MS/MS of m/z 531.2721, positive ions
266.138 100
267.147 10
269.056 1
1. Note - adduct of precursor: [2M+H]+
2. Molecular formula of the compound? C14H19NO4
3. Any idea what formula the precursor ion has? C28H39N2O8+
4. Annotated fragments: 266.138 C14H20NO4+
5. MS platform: Bruker timsTOF Pro 2
6. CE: 20 eV
7. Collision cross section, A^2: 215.5
